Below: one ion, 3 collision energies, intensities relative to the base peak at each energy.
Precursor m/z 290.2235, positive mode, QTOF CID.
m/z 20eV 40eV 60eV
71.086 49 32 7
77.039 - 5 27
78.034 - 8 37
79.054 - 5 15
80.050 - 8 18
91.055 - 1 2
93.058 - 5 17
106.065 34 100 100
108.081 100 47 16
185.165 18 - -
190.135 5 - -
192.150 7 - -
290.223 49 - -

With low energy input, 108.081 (C7H10N+) is the prominent product ion; with high energy input, 106.065 (C7H8N+) is.
Question: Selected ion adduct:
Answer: [M+H]+
Question: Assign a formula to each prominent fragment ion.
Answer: 185.165 C10H21N2O+; 108.081 C7H10N+; 106.065 C7H8N+; 93.058 C6H7N+; 80.050 C5H6N+; 79.054 C6H7+; 78.034 C5H4N+; 77.039 C6H5+
Question: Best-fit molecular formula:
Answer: C17H27N3O
Question: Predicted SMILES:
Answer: C1CN(C(C)c2cccnc2)CCN1C(=O)C(C)(C)CC
Question: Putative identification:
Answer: 2,2-dimethyl-1-{4-[1-(pyridin-3-yl)ethyl]piperazin-1-yl}butan-1-one
